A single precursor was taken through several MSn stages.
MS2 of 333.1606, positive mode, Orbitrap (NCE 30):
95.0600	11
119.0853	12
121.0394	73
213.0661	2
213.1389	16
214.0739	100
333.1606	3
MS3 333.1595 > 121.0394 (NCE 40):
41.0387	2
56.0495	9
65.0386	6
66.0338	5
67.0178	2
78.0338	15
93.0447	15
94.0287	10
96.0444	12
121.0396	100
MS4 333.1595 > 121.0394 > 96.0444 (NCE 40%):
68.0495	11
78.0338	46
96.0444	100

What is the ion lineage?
C21H21N2O2+ -(C15H16O)-> C6H5N2O+
{"adduct": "[M+H]+", "formula": "C21H20N2O2", "name": "Ly93", "smiles": "CCc1ccccc1COc1ccccc1C(=O)Nc1cccnc1"}
